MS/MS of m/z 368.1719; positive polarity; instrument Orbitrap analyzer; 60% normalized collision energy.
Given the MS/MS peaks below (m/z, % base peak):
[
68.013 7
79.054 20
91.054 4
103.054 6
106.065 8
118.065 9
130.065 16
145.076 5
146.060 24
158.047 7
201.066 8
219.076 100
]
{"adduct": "[M+H]+", "formula": "C19H21N5O3", "smiles": "c1cc(C)ccc1-n1[nH]c(C(=O)N2CCC(c3nc(C)no3)CC2)cc1=O"}
